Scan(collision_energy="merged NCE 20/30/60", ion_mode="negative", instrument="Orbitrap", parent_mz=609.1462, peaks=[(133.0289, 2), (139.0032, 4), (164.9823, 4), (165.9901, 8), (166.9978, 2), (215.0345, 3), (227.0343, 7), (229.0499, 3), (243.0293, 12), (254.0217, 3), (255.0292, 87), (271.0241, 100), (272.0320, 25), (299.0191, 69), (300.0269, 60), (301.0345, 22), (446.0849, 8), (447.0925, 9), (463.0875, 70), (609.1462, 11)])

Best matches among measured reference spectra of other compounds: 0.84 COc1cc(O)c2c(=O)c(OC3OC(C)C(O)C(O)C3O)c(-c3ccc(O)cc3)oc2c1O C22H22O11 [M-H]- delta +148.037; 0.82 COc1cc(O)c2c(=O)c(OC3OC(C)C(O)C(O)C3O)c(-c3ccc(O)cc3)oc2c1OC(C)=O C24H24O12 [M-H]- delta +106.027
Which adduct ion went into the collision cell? [M-H]-
Provide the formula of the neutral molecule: C27H30O16
Can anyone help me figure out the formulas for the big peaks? 463.0875 C21H19O12-, 447.0925 C21H19O11-, 301.0345 C15H9O7-, 300.0269 C15H8O7-, 299.0191 C15H7O7-, 272.0320 C14H8O6-, 271.0241 C14H7O6-, 255.0292 C14H7O5-
Compound: Sinocrassoside C1
Report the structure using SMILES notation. CC1OC(Oc2cc(O)c3c(=O)c(OC4OC(CO)C(O)C(O)C4O)c(-c4ccc(O)cc4)oc3c2O)C(O)C(O)C1O
Known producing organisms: Sinocrassula indica, Sedum sarmentosum
